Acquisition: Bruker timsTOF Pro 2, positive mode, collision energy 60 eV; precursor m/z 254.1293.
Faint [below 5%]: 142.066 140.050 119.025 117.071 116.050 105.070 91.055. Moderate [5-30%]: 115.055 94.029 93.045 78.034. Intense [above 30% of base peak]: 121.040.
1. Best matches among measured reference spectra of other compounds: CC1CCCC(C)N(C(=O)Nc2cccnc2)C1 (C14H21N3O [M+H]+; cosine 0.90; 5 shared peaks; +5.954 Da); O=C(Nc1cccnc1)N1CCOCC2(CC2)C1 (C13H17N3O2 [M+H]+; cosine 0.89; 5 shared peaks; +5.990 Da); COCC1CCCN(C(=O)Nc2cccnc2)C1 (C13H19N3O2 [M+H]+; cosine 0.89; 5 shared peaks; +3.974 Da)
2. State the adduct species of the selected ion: [M+H]+
3. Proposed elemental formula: C15H15N3O
4. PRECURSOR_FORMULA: C15H16N3O+
5. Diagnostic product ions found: 91.055 = benzyl/tropylium
6. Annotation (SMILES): c1ncccc1NC(=O)N1CCc2ccccc2C1
